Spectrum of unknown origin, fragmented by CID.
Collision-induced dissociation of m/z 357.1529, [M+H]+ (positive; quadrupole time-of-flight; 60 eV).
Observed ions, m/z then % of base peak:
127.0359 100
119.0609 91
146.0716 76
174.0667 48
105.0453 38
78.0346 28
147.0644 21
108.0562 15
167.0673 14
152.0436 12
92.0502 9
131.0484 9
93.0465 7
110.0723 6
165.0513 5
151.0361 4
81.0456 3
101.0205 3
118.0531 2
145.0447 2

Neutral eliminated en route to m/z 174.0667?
C10H11F2N
State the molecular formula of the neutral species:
C19H18F2N4O
Structure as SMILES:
Cc1cc2ncc(C(=O)N3CC(Cc4ccc(F)c(F)c4)C3)c(C)n2n1
Structure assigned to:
3-[(3,4-difluorophenyl)methyl]-1-{2,7-dimethylpyrazolo[1,5-a]pyrimidine-6-carbonyl}azetidine
